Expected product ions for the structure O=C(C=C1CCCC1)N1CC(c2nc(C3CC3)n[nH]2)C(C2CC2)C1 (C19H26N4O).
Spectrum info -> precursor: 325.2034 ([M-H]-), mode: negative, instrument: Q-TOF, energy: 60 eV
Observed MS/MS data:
# Mass;Intensity;assignment
174.1037;1.00;C10H12N3-
217.1467;0.17;C12H17N4-
172.0872;0.17;C10H10N3-
158.0722;0.15;C9H8N3-
121.0642;0.10;C8H9O-
134.0717;0.08;C7H8N3-
147.0651;0.06;
215.1302;0.05;C12H15N4-
161.0985;0.03;C11H13O-
175.1008;0.02;C9H11N4-
122.0748;0.02;
CCS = 215.2
